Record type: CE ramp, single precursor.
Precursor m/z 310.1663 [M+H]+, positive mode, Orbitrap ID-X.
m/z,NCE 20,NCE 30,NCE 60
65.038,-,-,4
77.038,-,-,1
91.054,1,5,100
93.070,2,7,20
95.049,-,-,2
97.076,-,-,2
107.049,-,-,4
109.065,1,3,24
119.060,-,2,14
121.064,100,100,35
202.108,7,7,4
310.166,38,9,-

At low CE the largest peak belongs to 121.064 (C8H9O+); by high CE, 91.054 (C7H7+) is largest.
{"fragments": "121.064 C8H9O+, 109.065 C7H9O+, 93.070 C7H9+, 91.054 C7H7+", "formula": "C17H19N5O", "name": "6-(3,5-dimethyl-1H-pyrazol-1-yl)-N-[(2-methoxyphenyl)methyl]pyrimidin-4-amine", "smiles": "n1cnc(-n2nc(C)cc2C)cc1NCc1ccccc1OC"}
